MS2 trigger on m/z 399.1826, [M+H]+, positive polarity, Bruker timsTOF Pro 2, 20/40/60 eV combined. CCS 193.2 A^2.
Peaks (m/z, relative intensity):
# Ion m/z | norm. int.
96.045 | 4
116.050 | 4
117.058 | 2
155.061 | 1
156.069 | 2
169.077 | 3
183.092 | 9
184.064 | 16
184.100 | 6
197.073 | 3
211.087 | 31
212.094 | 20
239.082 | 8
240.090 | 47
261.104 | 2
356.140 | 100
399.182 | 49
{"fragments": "356.140 C22H18N3O2+; 240.090 C14H12N2O2+; 211.087 C13H11N2O+", "formula": "C24H22N4O2", "smiles": "CN1CCc2nc(C=Cc3cccc(OCc4cccc(C#N)c4)c3)[nH]c(=O)c2C1"}
